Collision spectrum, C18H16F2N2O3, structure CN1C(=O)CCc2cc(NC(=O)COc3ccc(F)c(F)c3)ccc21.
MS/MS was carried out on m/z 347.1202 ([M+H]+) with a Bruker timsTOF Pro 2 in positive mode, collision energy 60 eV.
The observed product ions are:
(132.0811, 19)(C9H10N+) (133.0772, 66) (146.0837, 11)(C9H10N2+) (147.0926, 10) (160.0763, 36) (161.0720, 89) (174.0792, 47)(C10H10N2O+) (175.0878, 82) (176.0946, 58)(C10H12N2O+) (189.1023, 12)(C11H13N2O+) (202.0745, 52) (217.0977, 100)(C12H13N2O2+)
